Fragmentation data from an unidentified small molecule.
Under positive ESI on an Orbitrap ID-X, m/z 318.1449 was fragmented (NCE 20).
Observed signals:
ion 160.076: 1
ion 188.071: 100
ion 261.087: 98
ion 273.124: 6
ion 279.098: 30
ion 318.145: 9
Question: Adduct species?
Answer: [M+H]+
Question: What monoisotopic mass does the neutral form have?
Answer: 317.1376
Question: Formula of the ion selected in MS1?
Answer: C16H20N3O4+
Question: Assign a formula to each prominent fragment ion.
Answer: 273.124 C15H17N2O3+, 261.087 C13H13N2O4+, 188.071 C11H10NO2+
Question: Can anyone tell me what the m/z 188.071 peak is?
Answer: C11H10NO2+
Question: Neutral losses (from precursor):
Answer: CH3NO (formamide (or NH3 + CO)) to 273.124
Question: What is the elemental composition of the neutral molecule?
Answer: C16H19N3O4
Question: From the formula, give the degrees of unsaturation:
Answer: 9
Question: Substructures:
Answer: amide, benzene ring, morpholine
Question: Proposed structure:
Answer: NC(=O)C1CN(C(=O)c2ccc(C(=O)NC3CC3)cc2)CCO1
